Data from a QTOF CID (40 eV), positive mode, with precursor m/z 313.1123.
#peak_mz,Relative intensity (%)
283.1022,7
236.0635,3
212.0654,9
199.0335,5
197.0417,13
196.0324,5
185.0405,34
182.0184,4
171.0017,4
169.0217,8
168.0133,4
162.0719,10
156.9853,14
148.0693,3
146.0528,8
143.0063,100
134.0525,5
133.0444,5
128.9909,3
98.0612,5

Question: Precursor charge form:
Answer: [M+H]+
Question: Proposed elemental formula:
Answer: C15H18ClFN2O2
Question: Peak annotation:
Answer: 283.1022 C14H17ClFN2O+; 212.0654 C11H12ClFN+; 196.0324 C10H8ClFN+; 169.0217 C9H7ClF+; 162.0719 C10H9FN+; 156.9853 C7H3ClFO+; 146.0528 C10H7F+; 143.0063 C7H5ClF+
Question: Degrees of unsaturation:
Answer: 7
Question: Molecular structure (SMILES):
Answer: CN1CCC(NC2CCOC2c2ccc(Cl)c(F)c2)C1=O
